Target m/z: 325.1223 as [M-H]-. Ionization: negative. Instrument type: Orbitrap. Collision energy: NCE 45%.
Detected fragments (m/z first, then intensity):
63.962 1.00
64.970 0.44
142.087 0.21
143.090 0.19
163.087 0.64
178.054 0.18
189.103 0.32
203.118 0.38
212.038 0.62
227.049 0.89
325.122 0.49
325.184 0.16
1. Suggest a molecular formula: C15H22N2O4S
2. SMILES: CN(C)C(=O)c1cccc(S(=O)(=O)NC2CCCOCC2)c1
